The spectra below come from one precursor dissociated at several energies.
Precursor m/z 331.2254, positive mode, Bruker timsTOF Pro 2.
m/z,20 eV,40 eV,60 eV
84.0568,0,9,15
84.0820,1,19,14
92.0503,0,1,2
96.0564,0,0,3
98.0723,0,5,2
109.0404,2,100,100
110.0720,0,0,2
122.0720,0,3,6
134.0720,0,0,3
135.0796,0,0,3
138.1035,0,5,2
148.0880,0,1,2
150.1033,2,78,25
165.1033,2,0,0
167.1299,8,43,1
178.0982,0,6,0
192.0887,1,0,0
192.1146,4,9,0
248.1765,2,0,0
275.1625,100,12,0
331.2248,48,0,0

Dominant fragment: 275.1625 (C13H19N6O+) at low energy, 109.0404 (C5H5N2O+) at high energy.
Adduct: [M+H]+. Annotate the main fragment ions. 275.1625 C13H19N6O+, 167.1299 C8H15N4+, 150.1033 C8H12N3+, 109.0404 C5H5N2O+, 84.0820 C5H10N+, 84.0568 C3H6N3+. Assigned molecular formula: C17H26N6O. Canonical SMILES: Cc1nc(C2CCCCN2C(=O)c2cc(C)n(C(C)(C)C)n2)n[nH]1. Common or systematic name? 1-(1-tert-butyl-5-methyl-1H-pyrazole-3-carbonyl)-2-(5-methyl-1H-1,2,4-triazol-3-yl)piperidine.
